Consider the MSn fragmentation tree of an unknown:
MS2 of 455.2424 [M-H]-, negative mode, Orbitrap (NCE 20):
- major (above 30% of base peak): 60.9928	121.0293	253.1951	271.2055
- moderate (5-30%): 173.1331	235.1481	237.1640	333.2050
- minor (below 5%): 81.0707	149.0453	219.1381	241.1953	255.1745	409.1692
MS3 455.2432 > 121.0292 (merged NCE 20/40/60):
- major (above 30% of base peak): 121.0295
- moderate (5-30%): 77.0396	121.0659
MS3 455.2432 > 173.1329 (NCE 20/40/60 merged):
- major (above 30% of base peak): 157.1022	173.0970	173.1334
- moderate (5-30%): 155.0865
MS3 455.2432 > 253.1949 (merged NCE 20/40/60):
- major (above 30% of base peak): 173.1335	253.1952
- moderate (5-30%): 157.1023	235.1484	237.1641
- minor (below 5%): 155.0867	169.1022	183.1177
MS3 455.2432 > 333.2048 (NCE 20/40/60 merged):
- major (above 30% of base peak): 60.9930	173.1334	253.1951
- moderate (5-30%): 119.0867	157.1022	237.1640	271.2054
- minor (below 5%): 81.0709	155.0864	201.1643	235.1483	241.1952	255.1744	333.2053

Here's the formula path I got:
C27H35O6- -(C20H30O4)-> C7H5O2-
C27H35O6- -(C14H18O6)-> C13H17-
C27H35O6- -(C8H10O6)-> C19H25-
C27H35O6- -(C7H6O2)-> C20H29O4-
Formula	C27H36O6
Class	Prenol lipids / Diterpenoids
Np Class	Terpenoids; Diterpenoids
Smiles	C=C1C(O)C(OC(=O)c2ccccc2)C2C(C)(C(=O)O)CCCC2(C)C1CCC(C)=CCO
